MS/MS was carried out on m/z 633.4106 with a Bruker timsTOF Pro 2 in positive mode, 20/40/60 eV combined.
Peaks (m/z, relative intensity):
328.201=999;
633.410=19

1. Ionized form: [2M+Na]+
2. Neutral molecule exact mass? 305.2103
3. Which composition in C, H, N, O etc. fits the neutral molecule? C17H27N3O2
